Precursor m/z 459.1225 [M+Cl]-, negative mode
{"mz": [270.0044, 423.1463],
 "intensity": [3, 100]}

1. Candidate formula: C25H20N4O3
2. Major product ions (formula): 423.1463 C25H19N4O3-
3. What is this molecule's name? ETHYL 3-[2-PHENYL-4-(PYRIDIN-4-YL)PYRIMIDINE-5-AMIDO]BENZOATE
4. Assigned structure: c1(-c2ccncc2)nc(-c2ccccc2)ncc1C(=O)Nc1cccc(C(=O)OCC)c1
5. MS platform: Orbitrap ID-X
6. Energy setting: NCE 15
